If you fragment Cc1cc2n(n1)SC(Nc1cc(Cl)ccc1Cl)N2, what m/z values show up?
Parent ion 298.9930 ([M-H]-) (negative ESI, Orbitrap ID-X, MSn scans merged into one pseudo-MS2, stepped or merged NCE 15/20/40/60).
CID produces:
265.0037 999 C11H7Cl2N4-
121.0516 601 C5H5N4-
138.0124 568 C5H4N3S-
57.9754 405 CNS-
120.0438 403 C5H4N4-
106.0407 360 C5H4N3-
184.9672 52 C7H3Cl2N2-
78.0346 43
148.9906 26 C7H2ClN2-
229.0277 24 C11H6ClN4-
66.0095 22
